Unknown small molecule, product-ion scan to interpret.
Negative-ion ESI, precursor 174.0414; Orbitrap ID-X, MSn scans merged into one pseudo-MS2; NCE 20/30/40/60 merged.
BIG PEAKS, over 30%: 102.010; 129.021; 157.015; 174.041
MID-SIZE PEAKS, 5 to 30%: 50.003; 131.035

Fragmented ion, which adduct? [M-H]-
Elemental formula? C7H5N5O
What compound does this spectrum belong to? 2-AMINO-4-OXO-4,7-DIHYDRO-3H-PYRROLO[2,3-D]PYRIMIDINE-5-CARBONITRILE
Structure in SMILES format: N#Cc1c[nH]c2[nH]c(N)nc(=O)c12
Where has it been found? Streptomyces qinglanensis, Escherichia coli
